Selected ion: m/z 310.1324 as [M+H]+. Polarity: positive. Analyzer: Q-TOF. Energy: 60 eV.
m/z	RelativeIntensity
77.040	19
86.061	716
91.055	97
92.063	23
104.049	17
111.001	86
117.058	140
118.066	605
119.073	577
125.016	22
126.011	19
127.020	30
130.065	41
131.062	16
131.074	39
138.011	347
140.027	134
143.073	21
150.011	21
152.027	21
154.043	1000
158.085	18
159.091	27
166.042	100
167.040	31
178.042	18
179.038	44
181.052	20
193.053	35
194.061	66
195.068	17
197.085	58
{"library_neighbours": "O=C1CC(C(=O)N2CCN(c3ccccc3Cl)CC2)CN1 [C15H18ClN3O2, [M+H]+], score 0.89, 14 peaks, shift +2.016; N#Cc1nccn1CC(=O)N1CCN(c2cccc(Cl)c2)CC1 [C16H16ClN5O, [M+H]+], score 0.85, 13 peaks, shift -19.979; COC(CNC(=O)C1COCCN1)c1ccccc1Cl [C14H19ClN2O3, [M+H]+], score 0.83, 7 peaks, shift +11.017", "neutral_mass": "309.1244", "formula": "C15H20ClN3O2", "smiles": "O=C(C1CNCCO1)N1CCN(c2ccccc2Cl)CC1"}
